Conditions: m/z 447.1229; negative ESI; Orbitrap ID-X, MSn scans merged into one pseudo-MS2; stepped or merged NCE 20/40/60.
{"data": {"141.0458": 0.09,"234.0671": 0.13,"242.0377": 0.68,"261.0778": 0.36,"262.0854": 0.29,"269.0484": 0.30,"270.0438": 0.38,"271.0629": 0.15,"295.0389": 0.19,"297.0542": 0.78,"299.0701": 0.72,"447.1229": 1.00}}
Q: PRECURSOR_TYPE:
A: [M-H]-
Q: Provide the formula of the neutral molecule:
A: C24H21ClN4O3
Q: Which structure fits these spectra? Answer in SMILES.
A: C(=O)(Cc1ccccc1OC)N1CCc2c(nc3cc(-c4ccccc4Cl)[nH]n3c2=O)C1
